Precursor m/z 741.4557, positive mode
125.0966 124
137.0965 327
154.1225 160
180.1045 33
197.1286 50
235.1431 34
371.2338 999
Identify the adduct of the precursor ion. [2M+H]+
Monoisotopic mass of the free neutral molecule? 370.2256
What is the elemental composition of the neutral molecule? C22H30N2O3
What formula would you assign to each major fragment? 371.2338 C22H31N2O3+, 235.1431 C13H19N2O2+, 197.1286 C10H17N2O2+, 154.1225 C9H16NO+, 137.0965 C9H13O+, 125.0966 C8H13O+
Count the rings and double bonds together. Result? 9
Canonical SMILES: O=C(NCC1(c2ccccc2)CCOCC1)N1CC2(CCCO2)C1C1CC1
MS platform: Bruker timsTOF Pro 2
Collision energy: 40 eV
Collision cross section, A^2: 275.1
